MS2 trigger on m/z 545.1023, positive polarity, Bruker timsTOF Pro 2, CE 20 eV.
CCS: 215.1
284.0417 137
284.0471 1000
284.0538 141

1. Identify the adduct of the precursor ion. [2M+Na]+
2. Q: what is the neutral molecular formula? C12H11N3O2S
